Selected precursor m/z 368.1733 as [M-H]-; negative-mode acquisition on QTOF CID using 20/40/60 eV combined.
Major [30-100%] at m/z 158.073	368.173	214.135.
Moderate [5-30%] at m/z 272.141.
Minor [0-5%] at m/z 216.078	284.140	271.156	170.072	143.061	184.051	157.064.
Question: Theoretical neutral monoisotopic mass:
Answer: 369.1801
Question: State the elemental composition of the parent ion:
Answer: C19H22N5O3-
Question: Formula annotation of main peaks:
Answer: 272.141 C15H18N3O2-; 216.078 C11H10N3O2-; 214.135 C13H16N3-; 158.073 C9H8N3-
Question: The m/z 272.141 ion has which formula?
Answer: C15H18N3O2-
Question: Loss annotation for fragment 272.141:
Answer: C4H4N2O
Question: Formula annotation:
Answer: C19H23N5O3
Question: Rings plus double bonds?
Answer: 11
Question: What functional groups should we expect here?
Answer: amide; benzene ring; pyrazole
Question: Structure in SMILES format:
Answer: Cc1noc(COCC(=O)Nc2cc(-c3ccccc3)nn2C(C)(C)C)n1
